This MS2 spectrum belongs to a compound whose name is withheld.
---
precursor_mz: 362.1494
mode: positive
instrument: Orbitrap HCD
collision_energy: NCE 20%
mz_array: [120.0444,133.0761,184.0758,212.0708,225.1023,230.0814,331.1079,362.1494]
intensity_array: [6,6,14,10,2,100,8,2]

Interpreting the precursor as [M+H]+ gives M = 362.1494 - 1.0073, i.e. 361.1421 Da.
Q: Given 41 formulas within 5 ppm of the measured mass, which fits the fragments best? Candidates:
C11H17F2N9O3 -0.3 ppm, 100%
C21H19N3O3 -1.4 ppm, 100%
C18H20FN3O4 -4.6 ppm, 94%
Candidate C21H19N3O3 preferred (-1.4 ppm, RDBE 14); candidates such as C11H17F2N9O3 achieve the same coverage only with more heteroatom kinds.
Product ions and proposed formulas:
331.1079 C20H15N2O3+, loss of methylamine (CH5N)
212.0708 C13H10NO2+, loss of C8H10N2O
184.0758 C12H10NO+, loss of C9H10N2O2
133.0761 C8H9N2+, loss of C13H11NO3
120.0444 C7H6NO+, loss of C14H14N2O2
The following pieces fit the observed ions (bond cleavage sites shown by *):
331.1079 *C(=O)c1cccc(NC(=O)c2nc(-c3ccccc3)oc2C2CC2)c1
212.0708 *C(=O)c1nc(-c2ccccc2)oc1C1CC1
184.0758 *c1nc(-c2ccccc2)oc1C1CC1
Solution: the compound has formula C21H19N3O3 and SMILES CNC(=O)c1cccc(NC(=O)c2nc(-c3ccccc3)oc2C2CC2)c1.
Alternative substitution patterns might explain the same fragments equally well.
